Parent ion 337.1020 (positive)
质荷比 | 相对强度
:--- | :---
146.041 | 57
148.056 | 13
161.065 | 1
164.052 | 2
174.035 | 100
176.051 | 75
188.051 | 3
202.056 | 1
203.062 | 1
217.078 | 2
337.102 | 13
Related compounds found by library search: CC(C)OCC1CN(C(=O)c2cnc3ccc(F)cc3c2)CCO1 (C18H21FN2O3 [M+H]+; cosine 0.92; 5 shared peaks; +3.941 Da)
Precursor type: [M+H]+
Which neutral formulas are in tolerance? C16H17FN2O3S (+1.0 ppm), C13H21ClF4OS (+2.8 ppm), C19H13F5 (+2.9 ppm), C15H22ClFO3S (-4.5 ppm), C10H20Cl2F2N4O2 (+4.7 ppm); 93 CHNOPSFCl formulas within 10 ppm
Which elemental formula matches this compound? C16H17FN2O3S
Main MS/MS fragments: 176.051 C10H7FNO+, 174.035 C10H5FNO+, 146.041 C9H5FN+
Putative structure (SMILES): CC1CN(C(=O)c2cnc3ccc(F)cc3c2)CCS(=O)(=O)C1
Instrument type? Bruker timsTOF Pro 2
CE: 40 eV
CCS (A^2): 176.7
